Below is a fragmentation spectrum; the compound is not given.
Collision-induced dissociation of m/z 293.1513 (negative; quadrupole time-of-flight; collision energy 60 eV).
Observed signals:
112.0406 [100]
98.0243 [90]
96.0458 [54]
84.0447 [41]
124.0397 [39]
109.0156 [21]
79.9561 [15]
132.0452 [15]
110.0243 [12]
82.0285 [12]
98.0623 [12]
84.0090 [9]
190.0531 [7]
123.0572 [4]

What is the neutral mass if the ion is [M-H]-? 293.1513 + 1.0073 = 294.1586 Da.
With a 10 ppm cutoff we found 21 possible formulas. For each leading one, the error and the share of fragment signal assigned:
C8H22N8O2S -0.2 ppm, 85%
C15H22N2O4 +2.1 ppm, 92%
C9H23N6O3P +5.6 ppm, 84%
C8H19FN8O3 +7.3 ppm, 84%
C12H26N2O4S -9.4 ppm, 76%
C15H22N2O4 (+2.1 ppm, RDBE 6) gives the best fit to the product ions.
Which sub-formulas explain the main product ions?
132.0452 C8H6NO-, loss of C7H15NO3
124.0397 C6H6NO2-, loss of C9H15NO2
112.0406 C5H6NO2-, loss of C10H15NO2
109.0156 C5H3NO2-, loss of C10H18NO2
98.0243 C4H4NO2-, loss of C11H17NO2
96.0458 C5H6NO-, loss of C10H15NO3
84.0447 C4H6NO-, loss of C11H15NO3
Annotation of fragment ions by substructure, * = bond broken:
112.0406 *C(=O)C1CC(=O)N(*)C1
109.0156 *C(=O)C1CC(=O)N(*)C1
84.0447 *C1CC(=O)N(*)C1
Spectrum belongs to 1-[(furan-2-yl)methyl]-N-(2-hydroxy-2-methylbutyl)-5-oxopyrrolidine-3-carboxamide (C15H22N2O4); structure given as CCC(C)(O)CNC(=O)C1CC(=O)N(Cc2ccco2)C1.
